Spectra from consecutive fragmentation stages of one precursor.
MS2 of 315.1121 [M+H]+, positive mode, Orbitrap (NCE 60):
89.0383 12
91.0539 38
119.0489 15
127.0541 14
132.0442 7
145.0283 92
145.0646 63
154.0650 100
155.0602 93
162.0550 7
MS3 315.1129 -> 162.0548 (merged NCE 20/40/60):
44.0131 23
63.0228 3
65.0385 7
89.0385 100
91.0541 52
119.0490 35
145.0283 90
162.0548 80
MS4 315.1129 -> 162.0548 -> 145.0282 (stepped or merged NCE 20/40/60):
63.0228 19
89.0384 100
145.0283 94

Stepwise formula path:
C20H15N2O2+ -(C11H7N)-> C9H8NO2+ -(H3N)-> C9H5O2+
{"formula": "C20H14N2O2", "smiles": "C(=O)(NN=Cc1cccc2ccccc12)c1cc2ccccc2o1"}
